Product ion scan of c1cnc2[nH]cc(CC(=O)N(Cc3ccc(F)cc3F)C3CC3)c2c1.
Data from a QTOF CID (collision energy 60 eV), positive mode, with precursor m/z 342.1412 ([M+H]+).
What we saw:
159.0559: 7 C9H7N2O+
131.0609: 100 C8H7N2+
127.0359: 11 C7H5F2+
104.0499: 7
